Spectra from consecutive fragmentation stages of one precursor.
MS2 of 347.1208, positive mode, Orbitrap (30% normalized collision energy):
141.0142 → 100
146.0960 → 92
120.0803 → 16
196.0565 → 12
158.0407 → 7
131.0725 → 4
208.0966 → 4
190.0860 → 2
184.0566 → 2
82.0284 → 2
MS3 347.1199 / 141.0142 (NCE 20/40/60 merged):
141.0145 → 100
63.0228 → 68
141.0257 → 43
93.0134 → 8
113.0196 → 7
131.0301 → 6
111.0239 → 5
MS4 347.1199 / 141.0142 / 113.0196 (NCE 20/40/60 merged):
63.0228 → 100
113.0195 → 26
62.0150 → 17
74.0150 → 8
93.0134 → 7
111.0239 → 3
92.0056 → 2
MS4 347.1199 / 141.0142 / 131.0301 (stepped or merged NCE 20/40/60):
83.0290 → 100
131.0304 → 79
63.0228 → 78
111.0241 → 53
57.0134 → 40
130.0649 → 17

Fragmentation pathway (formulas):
C18H17F2N2O3+, minus C11H14N2O2 gives C7H3F2O+, minus CO gives C6H3F2+
Question: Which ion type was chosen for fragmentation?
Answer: [M+H]+
Question: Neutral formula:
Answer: C18H16F2N2O3
Question: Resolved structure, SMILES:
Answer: Cc1ccc(N2CC(CNC(=O)c3c(F)cccc3F)OC2=O)cc1
